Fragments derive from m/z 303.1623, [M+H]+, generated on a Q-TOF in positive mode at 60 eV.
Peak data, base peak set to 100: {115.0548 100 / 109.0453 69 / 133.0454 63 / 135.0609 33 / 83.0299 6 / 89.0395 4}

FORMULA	C16H19FN4O
SMILES	OC1(Cn2ccnn2)CCN(CC=Cc2ccc(F)cc2)C1
NAME	1-[3-(4-fluorophenyl)prop-2-en-1-yl]-3-[(1H-1,2,3-triazol-1-yl)methyl]pyrrolidin-3-ol
